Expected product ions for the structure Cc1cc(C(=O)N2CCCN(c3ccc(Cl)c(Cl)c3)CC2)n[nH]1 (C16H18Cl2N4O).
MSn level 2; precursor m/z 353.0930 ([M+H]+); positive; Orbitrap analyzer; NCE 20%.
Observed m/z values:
m/z | abundance | assignment
166.0974 | 1000 | C8H12N3O+
353.0924 | 580 | C16H19Cl2N4O+
192.1131 | 106 | C10H14N3O+
245.0606 | 97 | C11H15Cl2N2+
138.0661 | 89 | C6H8N3O+
202.0184 | 72 | C9H10Cl2N+
109.0397 | 66 | C5H5N2O+
